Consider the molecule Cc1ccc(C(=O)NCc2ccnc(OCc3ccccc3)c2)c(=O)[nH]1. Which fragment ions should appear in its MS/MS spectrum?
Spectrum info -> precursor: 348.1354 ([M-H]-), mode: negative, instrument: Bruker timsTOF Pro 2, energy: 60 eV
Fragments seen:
121.040; 100.0 / 107.037; 41.9 / 94.029; 20.6 / 108.045; 17.6 /
122.048; 13.8 / 79.042; 6.8 / 119.025; 5.3 / 78.035; 3.5
